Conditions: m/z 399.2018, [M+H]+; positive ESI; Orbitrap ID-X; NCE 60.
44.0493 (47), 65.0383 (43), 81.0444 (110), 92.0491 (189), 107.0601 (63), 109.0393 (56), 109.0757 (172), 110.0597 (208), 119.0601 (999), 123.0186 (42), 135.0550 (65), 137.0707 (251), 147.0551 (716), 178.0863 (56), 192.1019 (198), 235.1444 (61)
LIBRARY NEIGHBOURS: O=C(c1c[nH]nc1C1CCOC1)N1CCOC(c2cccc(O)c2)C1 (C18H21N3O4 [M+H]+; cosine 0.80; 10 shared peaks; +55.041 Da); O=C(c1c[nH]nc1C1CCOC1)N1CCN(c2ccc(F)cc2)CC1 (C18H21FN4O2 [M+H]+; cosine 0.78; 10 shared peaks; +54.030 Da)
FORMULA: C21H26N4O4
SMILES: COC(=O)c1ccc(N2CCN(C(=O)c3cn[nH]c3C3CCCO3)C(C)C2)cc1
